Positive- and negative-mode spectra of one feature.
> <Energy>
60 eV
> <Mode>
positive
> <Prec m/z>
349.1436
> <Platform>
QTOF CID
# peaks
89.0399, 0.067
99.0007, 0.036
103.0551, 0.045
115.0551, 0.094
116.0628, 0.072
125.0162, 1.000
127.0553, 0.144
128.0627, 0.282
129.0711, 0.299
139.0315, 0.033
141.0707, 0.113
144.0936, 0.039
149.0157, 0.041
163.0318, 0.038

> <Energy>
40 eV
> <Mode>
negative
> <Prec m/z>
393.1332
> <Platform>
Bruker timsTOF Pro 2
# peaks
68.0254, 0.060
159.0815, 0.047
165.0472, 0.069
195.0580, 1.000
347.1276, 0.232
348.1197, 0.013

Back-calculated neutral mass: 348.1363 from 349.1436 as [M+H]+; 348.1350 from 393.1332 as [M+HCOO]-.
Deduce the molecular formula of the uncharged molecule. C17H21ClN4O2
Product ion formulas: from the [M+H]+ precursor, 141.0707 C11H9+; 129.0711 C10H9+; 128.0627 C10H8+; 127.0553 C10H7+; 125.0162 C7H6Cl+
Proposed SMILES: O=C(CCn1ccnn1)NCC1(c2cccc(Cl)c2)CCOCC1
Identity: N-{[4-(3-chlorophenyl)oxan-4-yl]methyl}-3-(1H-1,2,3-triazol-1-yl)propanamide
